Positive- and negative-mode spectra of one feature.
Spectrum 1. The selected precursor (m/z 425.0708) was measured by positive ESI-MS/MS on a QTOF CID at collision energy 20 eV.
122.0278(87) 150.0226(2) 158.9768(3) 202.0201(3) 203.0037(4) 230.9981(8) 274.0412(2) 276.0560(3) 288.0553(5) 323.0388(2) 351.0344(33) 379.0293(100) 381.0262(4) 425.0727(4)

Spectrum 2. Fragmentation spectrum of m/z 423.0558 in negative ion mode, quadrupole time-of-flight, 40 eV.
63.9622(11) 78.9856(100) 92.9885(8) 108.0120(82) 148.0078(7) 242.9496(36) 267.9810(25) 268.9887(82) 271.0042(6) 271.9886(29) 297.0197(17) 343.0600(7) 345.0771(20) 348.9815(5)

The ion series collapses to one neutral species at 424.0635 from 425.0708 as [M+H]+; 424.0631 from 423.0558 as [M-H]-.
{"formula": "C16H22Cl2N2O5S", "fragments": "from the [M+H]+ precursor, 379.0293 C14H17Cl2N2O4S+; 351.0344 C13H17Cl2N2O3S+; 288.0553 C13H16Cl2NO2+; 230.9981 C10H9Cl2O2+; 122.0278 C3H8NO2S+", "smiles": "CCOC(=O)C(c1cc(Cl)cc(Cl)c1)N(CC)C(=O)CN(C)S(C)(=O)=O"}
